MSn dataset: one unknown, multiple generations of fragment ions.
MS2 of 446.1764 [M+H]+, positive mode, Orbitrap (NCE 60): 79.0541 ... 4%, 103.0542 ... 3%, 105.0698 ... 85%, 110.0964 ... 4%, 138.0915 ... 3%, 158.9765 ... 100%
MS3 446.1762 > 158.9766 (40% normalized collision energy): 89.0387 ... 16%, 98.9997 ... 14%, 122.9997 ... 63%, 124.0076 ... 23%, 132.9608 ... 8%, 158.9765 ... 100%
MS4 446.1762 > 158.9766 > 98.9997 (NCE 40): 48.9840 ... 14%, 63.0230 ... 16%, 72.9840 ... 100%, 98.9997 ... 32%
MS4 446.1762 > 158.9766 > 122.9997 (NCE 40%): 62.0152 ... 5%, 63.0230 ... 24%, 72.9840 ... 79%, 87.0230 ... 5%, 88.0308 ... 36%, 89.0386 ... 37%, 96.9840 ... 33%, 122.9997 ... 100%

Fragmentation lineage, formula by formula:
C24H30Cl2N3O+ -(C17H25N3O)-> C7H5Cl2+ -(C2HCl)-> C5H4Cl+
C24H30Cl2N3O+ -(C17H25N3O)-> C7H5Cl2+ -(ClH)-> C7H4Cl+
What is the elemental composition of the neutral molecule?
C24H29Cl2N3O
Resolved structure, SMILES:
c1cc(CNC(=O)N2CCCC3(CCN(Cc4ccc(Cl)c(Cl)c4)C3)C2)ccc1C
